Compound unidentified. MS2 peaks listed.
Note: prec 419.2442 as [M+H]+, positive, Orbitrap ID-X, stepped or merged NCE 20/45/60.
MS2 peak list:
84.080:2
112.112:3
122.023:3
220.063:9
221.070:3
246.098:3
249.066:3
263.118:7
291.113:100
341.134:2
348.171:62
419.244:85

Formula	C25H30N4O2
Smiles	CCCn1c(=O)c(-c2ccc(C(=O)NCCCN3CCCC3)cc2)nc2ccccc21
Name	4-(3-OXO-4-PROPYL-3,4-DIHYDROQUINOXALIN-2-YL)-N-[3-(PYRROLIDIN-1-YL)PROPYL]BENZAMIDE
